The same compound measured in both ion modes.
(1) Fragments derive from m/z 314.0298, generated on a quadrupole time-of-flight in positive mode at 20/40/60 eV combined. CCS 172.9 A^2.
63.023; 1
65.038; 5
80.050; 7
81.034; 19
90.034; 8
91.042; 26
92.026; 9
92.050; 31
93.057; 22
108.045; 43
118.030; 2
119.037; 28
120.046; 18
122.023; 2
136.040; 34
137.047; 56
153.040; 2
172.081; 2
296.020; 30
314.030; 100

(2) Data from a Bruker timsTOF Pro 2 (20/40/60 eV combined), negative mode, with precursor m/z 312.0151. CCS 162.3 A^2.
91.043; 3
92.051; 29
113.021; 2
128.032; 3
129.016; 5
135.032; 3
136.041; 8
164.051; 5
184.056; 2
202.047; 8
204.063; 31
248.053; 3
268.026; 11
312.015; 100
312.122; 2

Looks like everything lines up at 313.0225 from 314.0298 as [M+H]+; 313.0224 from 312.0151 as [M-H]- neutral.
Question: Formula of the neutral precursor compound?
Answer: C13H9F2NO4S
Question: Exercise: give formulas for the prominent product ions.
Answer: from the [M-H]- precursor, 268.026 C12H8F2NO2S-; 136.041 C7H6NO2-; 135.032 C7H5NO2-; 91.043 C6H5N-
Question: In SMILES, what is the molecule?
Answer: O=C(O)c1ccc(NS(=O)(=O)c2cc(F)cc(F)c2)cc1
Question: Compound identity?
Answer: 4-(3,5-difluorobenzenesulfonamido)benzoic acid
